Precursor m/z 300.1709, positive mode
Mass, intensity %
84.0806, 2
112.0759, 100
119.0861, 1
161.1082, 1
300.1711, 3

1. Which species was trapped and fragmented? [M+H]+
2. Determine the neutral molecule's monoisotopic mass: 299.1634
3. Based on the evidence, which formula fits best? C17H21N3O2
4. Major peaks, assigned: 112.0759 C6H10NO+
5. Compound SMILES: c1c(C)cc(Cc2noc(C3CCCC(=O)N3C)n2)cc1C
6. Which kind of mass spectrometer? Bruker timsTOF Pro 2
7. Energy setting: 20 eV
8. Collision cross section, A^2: 177.1
